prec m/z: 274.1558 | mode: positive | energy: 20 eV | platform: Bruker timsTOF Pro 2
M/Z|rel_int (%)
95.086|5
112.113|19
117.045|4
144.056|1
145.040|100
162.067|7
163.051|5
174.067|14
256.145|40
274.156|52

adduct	[M+H]+
formula	C15H19N3O2
smiles	O=C(NCC(CO)C1CCC1)c1cc2cccn2cn1
